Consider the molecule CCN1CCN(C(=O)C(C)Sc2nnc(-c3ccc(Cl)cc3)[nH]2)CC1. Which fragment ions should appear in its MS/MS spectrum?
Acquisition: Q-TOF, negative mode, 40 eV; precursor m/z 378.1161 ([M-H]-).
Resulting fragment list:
MAJOR, 30-100%: [209.9898, 180.9760, 208.9820, 236.0064, 264.0016]
MODERATE, 5-30%: [178.0182, 204.0335, 207.9992]
